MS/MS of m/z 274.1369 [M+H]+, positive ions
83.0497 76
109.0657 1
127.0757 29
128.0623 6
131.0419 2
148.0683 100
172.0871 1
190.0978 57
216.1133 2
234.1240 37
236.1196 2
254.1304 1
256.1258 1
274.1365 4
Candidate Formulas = C12H17F2N3O2 (+2.7 ppm), C7H20FN5O3S (+9.3 ppm), C9H21F2N3O2S (-9.6 ppm); 14 CHNOPSFCl formulas within 10 ppm
Formula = C12H17F2N3O2
Fragments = 234.1240 C12H16N3O2+, 190.0978 C10H12N3O+, 148.0683 C5H8F2N3+, 127.0757 C7H11O2+, 83.0497 C5H7O+
Smiles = Cc1[nH]nc(C(F)F)c1NC(=O)CC1CCOCC1
Instrument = Bruker timsTOF Pro 2
Collision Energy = 20 eV
Ccs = 158.5
